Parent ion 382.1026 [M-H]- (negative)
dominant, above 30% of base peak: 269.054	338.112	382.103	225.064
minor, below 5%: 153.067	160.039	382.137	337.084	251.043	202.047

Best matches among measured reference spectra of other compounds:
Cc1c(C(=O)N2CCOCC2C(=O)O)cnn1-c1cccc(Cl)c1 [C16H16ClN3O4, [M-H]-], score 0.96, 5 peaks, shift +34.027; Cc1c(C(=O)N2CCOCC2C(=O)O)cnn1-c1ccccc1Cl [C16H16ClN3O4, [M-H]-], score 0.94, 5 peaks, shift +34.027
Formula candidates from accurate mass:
C17H16F3N3O4 (+1.5 ppm), C21H22NO2PS (-2.6 ppm), C14H18ClF4N5O (-9.7 ppm); 136 CHNOPSFCl formulas within 10 ppm
Suggest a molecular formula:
C17H16F3N3O4
Elemental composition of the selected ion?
C17H15F3N3O4-
Assign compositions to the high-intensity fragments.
338.112 C16H15F3N3O2-; 225.064 C11H8F3N2-
Top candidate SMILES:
Cc1c(C(=O)N2CCOCC2C(=O)O)cnn1-c1cccc(C(F)(F)F)c1
Assigned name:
4-{5-methyl-1-[3-(trifluoromethyl)phenyl]-1H-pyrazole-4-carbonyl}morpholine-3-carboxylic acid
Instrument:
Bruker timsTOF Pro 2
Energy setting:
20 eV
CCS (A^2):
192.9
